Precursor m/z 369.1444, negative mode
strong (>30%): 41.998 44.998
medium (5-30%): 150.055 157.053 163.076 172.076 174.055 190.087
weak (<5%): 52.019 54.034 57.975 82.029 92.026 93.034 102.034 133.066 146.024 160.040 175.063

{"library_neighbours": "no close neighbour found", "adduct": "[M+HCOO]-", "neutral_mass": "324.1474", "formula": "C19H20N2O3", "smiles": "c1ccccc1C1NC(=O)CCC1NC(=O)c1cccc(OC)c1", "name": "rac-3-methoxy-N-[(2R,3S)-6-oxo-2-phenylpiperidin-3-yl]benzamide", "instrument": "Orbitrap ID-X", "collision_energy": "60% (normalized)"}
